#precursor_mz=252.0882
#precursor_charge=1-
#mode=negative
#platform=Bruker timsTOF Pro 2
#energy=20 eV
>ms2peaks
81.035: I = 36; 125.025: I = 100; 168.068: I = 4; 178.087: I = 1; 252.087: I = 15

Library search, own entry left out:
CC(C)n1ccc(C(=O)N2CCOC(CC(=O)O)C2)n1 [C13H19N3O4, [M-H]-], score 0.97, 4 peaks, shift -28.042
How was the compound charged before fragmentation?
[M-H]-
Neutral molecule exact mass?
253.0950
Suggest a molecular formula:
C12H15NO5
Main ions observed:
168.068 C8H10NO3-; 125.025 C6H5O3-; 81.035 C5H5O-
Proposed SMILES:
Cc1ccc(C(=O)N2CCOC(CC(=O)O)C2)o1
Name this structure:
2-[4-(5-methylfuran-2-carbonyl)morpholin-2-yl]acetic acid
